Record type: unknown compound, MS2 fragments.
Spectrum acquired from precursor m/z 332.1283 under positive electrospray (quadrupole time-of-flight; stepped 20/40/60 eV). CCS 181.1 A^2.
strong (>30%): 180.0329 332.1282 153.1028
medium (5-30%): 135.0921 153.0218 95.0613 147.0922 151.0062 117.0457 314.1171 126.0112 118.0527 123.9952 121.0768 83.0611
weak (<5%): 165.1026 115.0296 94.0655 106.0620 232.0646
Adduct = [M+H]+
Precursor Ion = C16H19ClN5O+
Fragments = 180.0329 C8H7ClN3+, 153.1028 C8H13N2O+, 153.0218 C7H6ClN2+, 135.0921 C8H11N2+, 95.0613 C5H7N2+
Formula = C16H18ClN5O
Rdbe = 10
Groups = alcohol, aniline nitrogen, nitrile, pyridine, pyrrolidine, pyrazole, aryl chloride
Smiles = Cc1c(Cl)cnc(N2CC(CO)C(c3cnn(C)c3)C2)c1C#N
